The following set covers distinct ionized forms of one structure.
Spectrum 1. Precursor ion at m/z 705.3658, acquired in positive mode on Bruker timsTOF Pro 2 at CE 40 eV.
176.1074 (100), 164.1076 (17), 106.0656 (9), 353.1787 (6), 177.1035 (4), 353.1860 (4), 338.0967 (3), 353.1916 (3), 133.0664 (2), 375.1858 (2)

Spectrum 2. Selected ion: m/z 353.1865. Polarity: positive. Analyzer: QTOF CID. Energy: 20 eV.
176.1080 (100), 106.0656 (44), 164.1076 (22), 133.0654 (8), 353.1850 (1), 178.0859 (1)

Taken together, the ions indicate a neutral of 352.1793 from 705.3658 as [2M+H]+, 352.1792 from 353.1865 as [M+H]+.
Question: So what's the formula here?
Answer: C21H24N2O3
Question: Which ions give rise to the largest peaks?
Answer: from the [2M+H]+ precursor, 353.1860 C21H25N2O3+, 177.1035 C10H13N2O+, 176.1074 C11H14NO+, 164.1076 C10H14NO+, 106.0656 C7H8N+
Question: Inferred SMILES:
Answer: CC(C)C(=O)Nc1ccc(CNC(=O)C2OCCc3ccccc32)cc1
Question: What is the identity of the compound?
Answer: N-{[4-(2-methylpropanamido)phenyl]methyl}-3,4-dihydro-1H-2-benzopyran-1-carboxamide
